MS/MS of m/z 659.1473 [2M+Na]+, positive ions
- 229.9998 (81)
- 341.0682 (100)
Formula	C14H14N4O3S
Smiles	c1(-c2ncccn2)nc(C(=O)N2CCCCC2C(=O)O)cs1
Instrument	Bruker timsTOF Pro 2
Collision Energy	stepped 20/40/60 eV
Ccs	236.7
